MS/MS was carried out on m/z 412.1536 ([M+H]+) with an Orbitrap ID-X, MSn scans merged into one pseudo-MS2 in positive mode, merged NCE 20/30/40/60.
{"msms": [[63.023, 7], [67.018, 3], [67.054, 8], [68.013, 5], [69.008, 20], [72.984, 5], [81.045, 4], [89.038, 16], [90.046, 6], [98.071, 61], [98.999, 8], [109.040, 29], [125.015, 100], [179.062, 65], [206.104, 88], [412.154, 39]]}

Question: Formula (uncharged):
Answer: C21H22ClN5O2
Question: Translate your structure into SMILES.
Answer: Clc1ccc(C2(C(=O)Nc3cc(C)nn3-c3nc(=O)cc(C)[nH]3)CCCC2)cc1
